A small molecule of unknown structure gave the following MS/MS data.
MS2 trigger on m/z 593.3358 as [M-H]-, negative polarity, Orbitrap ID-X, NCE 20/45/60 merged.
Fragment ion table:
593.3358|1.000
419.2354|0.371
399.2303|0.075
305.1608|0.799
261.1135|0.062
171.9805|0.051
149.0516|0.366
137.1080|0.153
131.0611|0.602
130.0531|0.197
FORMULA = C31H43FN8O3
SMILES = NCCOCCOCCNC(=O)Cc1ccc(Nc2nc(NCc3ccc(F)cc3)nc(NCC3CCCCC3)n2)cc1
NAME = AP-III-a4
